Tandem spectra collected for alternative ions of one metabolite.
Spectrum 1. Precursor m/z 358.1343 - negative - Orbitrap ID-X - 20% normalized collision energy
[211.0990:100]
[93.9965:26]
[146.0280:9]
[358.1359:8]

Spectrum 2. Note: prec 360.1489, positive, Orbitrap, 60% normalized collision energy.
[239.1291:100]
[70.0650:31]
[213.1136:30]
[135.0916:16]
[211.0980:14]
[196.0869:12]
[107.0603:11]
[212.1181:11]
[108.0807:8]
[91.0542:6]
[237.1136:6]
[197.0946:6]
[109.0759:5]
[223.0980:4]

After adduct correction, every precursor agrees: 359.1416 from 358.1343 as [M-H]-, 359.1416 from 360.1489 as [M+H]+.
FORMULA	C17H21N5O2S
FRAGMENTS	from the [M+H]+ precursor, 239.1291 C14H15N4+, 213.1136 C12H13N4+, 211.0980 C12H11N4+, 196.0869 C12H10N3+, 70.0650 C4H8N+
SMILES	CS(=O)(=O)NC1CC(Nc2nc(-c3cccnc3)nc3c2CCC3)C1
